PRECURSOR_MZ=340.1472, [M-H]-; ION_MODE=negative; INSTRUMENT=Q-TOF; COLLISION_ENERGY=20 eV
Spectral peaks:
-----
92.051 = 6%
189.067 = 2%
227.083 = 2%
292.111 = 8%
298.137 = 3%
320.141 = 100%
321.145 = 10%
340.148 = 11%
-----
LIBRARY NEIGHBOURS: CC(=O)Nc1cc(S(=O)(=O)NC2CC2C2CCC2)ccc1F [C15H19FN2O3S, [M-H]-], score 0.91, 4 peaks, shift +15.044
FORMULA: C19H20FN3O2
PRECURSOR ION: C19H19FN3O2-
NEUTRAL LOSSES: FH (hydrogen fluoride) to 320.141
SMILES: CC(=O)Nc1cc(C(=O)N2CCC(Nc3ccccc3)C2)ccc1F
